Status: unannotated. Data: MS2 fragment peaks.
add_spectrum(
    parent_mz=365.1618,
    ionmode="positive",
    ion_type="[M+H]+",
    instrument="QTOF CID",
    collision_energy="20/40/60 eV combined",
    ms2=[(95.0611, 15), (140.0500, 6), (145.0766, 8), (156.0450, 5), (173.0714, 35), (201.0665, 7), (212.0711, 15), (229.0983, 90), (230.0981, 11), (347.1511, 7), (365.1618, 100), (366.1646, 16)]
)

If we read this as [M+H]+, the neutral should be 365.1618 - 1.0073 = 364.1545 Da.
80 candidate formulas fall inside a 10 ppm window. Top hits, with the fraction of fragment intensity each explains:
C17H21FN4O4 -0.4 ppm, 89%
C13H20N10OS +0.8 ppm, 80%
C18H25N2O4P -1.8 ppm, 84%
C19H25ClN2O3 -2.3 ppm, 77%
C20H20N4O3 +2.7 ppm, 92%
Chosen: C20H20N4O3. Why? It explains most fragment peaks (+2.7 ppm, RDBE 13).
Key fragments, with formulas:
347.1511 C20H19N4O2+, loss of water (H2O)
229.0983 C13H13N2O2+, loss of C7H8N2O
212.0711 C13H10NO2+, loss of C7H11N3O
173.0714 C10H9N2O+, loss of C10H12N2O2
95.0611 C5H7N2+, loss of C15H14N2O3
Spectrum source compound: Cn1cc(CCC(=O)Nc2cccc(-c3ccc4c(c3)OCCO4)n2)cn1, C20H20N4O3.
